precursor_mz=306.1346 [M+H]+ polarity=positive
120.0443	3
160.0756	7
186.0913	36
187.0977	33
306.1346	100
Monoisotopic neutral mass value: 305.1277. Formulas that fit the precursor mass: C9H19N7O3S (+1.0 ppm), C17H15N5O (-1.1 ppm), C8H21ClFN5O4 (+2.3 ppm), C16H19NO5 (+3.3 ppm); 16 CHNOPSFCl formulas within 5 ppm. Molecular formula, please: C17H15N5O. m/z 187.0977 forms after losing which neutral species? C7H5NO. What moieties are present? nitrile; benzene ring; piperidine. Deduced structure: N#Cc1nccnc1N1CCCC(c2nc3ccccc3o2)C1. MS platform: Orbitrap ID-X. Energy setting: NCE 20%.
